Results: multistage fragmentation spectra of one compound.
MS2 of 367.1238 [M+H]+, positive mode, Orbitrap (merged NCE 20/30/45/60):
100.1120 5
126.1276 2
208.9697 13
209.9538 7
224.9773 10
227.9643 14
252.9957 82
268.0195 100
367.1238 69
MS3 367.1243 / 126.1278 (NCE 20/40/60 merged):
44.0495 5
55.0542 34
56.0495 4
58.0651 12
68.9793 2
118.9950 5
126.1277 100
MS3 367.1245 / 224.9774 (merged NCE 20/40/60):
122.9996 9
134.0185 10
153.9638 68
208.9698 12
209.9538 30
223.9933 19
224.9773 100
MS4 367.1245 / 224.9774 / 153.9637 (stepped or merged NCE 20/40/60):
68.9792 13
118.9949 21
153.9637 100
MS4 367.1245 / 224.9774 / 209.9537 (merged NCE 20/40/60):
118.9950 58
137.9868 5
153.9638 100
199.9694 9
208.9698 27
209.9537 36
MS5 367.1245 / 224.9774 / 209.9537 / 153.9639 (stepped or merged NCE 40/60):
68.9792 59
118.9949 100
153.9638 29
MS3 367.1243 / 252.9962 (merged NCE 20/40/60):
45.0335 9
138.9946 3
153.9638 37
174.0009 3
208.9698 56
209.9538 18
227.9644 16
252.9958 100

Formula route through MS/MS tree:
C18H24ClN2O2S+, minus C10H8ClNO2S gives C8H16N+
C18H24ClN2O2S+, minus C8H18N2 gives C10H6ClO2S+, minus C3H3O2 gives C7H3ClS+
C18H24ClN2O2S+, minus C8H18N2 gives C10H6ClO2S+, minus CH3 gives C9H3ClO2S+, minus C2O2 gives C7H3ClS+
C18H24ClN2O2S+, minus C7H16N gives C11H8ClNO2S+
Question: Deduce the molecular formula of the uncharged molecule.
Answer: C18H23ClN2O2S
Question: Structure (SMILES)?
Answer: COc1c(C(=O)NCCN2CCCCC2C)sc2cc(Cl)ccc12
Question: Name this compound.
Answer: 6-chloro-3-methoxy-N-[2-(2-methylpiperidin-1-yl)ethyl]-1-benzothiophene-2-carboxamide
